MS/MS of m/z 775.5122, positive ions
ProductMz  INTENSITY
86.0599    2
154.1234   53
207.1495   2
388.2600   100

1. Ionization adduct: [2M+H]+
2. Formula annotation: C22H33N3O3
3. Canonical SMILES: Cc1ccc(NC(=O)C2COCCN2CC2CCC2)cc1C(=O)N(C)C(C)C
4. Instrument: Bruker timsTOF Pro 2
5. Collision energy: 20/40/60 eV combined
6. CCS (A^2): 280.6
